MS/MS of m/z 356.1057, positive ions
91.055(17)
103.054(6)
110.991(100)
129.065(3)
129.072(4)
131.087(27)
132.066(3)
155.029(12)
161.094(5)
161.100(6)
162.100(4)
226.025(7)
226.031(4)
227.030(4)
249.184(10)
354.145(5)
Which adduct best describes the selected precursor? [M+H]+. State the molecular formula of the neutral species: C18H17N3O3S. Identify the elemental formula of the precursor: C18H18N3O3S+. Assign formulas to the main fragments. 103.054 C8H7+; 91.055 C7H7+. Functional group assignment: amide; benzene ring; thiophene. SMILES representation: O=C(Cn1nc(-c2cccs2)oc1=O)NC1(c2ccccc2)CCC1. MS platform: Bruker timsTOF Pro 2. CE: 20/40/60 eV combined. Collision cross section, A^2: 185.9.
